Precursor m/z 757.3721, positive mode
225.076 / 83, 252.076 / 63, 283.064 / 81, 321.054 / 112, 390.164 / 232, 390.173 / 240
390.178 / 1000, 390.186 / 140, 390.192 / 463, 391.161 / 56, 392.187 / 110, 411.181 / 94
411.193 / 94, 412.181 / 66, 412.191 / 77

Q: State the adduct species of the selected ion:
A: [2M+Na]+
Q: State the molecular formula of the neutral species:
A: C21H25N3O3
Q: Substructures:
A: amide, aniline nitrogen, benzene ring
Q: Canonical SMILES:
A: c12ccccc1OC(CC)CN2CC(=O)Nc1cccc(C(=O)N(C)C)c1
Q: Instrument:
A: Bruker timsTOF Pro 2
Q: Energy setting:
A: 60 eV
Q: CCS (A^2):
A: 276.3
